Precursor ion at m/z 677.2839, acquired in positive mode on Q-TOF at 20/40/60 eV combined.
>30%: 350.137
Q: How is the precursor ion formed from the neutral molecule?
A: [2M+Na]+
Q: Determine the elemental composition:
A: C19H21NO4
Q: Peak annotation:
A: 350.137 C19H21NNaO4+
